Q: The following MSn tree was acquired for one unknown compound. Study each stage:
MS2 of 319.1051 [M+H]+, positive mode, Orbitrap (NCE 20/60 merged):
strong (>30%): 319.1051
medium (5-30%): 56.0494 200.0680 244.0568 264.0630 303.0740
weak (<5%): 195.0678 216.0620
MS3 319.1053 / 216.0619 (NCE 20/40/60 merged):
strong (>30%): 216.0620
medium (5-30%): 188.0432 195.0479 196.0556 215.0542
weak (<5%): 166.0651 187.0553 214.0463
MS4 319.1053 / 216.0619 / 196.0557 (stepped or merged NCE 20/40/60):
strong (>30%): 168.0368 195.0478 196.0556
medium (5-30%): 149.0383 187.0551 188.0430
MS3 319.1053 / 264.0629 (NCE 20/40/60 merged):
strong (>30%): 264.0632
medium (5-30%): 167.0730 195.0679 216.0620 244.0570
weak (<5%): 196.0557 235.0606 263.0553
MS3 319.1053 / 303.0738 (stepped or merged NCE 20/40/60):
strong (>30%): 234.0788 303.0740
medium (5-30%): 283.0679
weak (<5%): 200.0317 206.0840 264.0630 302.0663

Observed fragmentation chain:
C17H14F3N2O+, minus CH4 gives C16H10F3N2O+
{"formula": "C17H13F3N2O", "smiles": "CCc1nc(=O)c2ccccc2n1-c1cccc(C(F)(F)F)c1"}
